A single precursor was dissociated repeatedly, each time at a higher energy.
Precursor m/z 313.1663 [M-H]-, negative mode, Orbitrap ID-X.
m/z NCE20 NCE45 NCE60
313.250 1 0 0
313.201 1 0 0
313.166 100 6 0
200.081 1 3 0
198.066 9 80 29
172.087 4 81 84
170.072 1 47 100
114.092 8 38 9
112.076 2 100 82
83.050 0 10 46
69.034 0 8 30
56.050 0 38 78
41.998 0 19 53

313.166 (C17H21N4O2-) is most intense at low collision energy but is overtaken by 170.072 (C10H8N3-) at high collision energy.
- Molecular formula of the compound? C17H22N4O2
- Give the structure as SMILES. Cn1ccnc1-c1cccc(NC(=O)N2CCCC(CO)C2)c1
